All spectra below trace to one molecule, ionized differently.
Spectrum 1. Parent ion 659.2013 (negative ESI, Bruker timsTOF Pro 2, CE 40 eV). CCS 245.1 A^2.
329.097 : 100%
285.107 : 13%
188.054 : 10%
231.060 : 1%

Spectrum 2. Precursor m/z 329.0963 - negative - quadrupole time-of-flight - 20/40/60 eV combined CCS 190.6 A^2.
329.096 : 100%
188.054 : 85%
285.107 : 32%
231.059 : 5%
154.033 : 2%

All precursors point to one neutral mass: 330.1043 from 659.2013 as [2M-H]-, 330.1036 from 329.0963 as [M-H]-.
Molecular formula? C17H18N2O3S. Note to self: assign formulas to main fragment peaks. from the [M-H]- precursor, 285.107 C16H17N2OS-; 231.059 C12H11N2OS-; 188.054 C11H10NS-. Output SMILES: O=C(O)C1CCN(C(=O)c2csc(CCc3ccccc3)n2)C1.
